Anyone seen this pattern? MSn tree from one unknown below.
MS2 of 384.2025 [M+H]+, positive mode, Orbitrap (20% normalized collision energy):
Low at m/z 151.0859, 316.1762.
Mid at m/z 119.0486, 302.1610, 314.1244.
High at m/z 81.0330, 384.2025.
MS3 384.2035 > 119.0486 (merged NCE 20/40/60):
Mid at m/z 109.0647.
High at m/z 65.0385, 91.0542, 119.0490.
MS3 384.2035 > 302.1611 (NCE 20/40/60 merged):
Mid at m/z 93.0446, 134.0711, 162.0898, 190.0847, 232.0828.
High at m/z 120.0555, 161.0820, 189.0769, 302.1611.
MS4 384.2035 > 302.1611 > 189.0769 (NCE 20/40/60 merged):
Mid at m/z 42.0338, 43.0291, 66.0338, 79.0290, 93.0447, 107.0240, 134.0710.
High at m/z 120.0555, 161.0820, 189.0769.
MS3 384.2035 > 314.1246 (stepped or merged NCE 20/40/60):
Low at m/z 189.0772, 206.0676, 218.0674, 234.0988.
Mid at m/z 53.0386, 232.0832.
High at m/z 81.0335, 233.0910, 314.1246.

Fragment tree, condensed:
C20H26N5O3+ -(C5H6O)-> C15H20N5O2+
C20H26N5O3+ -(C5H10)-> C15H16N5O3+
{"formula": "C20H25N5O3", "smiles": "Cc1c(C)n2c3c(=O)n(CCC(C)C)c(=O)n(C)c3nc2n1Cc1ccco1"}
